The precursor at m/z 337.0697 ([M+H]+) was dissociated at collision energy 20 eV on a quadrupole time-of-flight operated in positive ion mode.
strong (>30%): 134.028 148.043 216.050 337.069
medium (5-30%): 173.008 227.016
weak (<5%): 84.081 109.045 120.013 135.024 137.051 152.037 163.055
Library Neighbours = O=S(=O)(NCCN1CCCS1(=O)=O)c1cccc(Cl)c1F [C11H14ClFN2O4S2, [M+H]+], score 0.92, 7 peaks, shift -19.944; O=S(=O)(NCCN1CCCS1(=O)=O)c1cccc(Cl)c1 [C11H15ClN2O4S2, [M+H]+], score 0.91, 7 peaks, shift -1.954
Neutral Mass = 336.0614
Formula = C12H17FN2O4S2
Precursor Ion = C12H18FN2O4S2+
Fragments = 216.050 C9H11FNO2S+; 148.043 C5H10NO2S+; 134.028 C4H8NO2S+
Smiles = c1(F)cccc(C)c1S(=O)(=O)NCCN1CCCS1(=O)=O
